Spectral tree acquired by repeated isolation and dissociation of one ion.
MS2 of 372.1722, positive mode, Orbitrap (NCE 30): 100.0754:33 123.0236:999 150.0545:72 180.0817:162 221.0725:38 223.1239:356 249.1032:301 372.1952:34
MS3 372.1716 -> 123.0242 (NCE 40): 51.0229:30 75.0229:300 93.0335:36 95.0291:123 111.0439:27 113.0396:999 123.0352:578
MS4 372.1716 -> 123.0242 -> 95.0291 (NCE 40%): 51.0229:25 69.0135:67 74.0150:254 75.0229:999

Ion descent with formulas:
C20H23FN3O3+ -(C13H19N3O2)-> C7H4FO+ -(CO)-> C6H4F+
ADDUCT: [M+H]+
FORMULA: C20H22FN3O3
SMILES: COc1ccccc1NC(=O)N1CCCN(C(=O)c2cccc(F)c2)CC1
